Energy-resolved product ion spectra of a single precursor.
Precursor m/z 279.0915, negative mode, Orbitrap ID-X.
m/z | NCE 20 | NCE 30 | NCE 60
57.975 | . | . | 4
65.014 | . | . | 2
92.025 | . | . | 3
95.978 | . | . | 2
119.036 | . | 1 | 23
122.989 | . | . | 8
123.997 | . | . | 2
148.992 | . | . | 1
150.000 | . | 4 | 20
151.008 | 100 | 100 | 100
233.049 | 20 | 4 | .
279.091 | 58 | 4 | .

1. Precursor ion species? [M-H]-
2. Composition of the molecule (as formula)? C12H16N4O2S
3. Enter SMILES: CCOC(=O)CCC(C)Sc1nc2ncncc2[nH]1
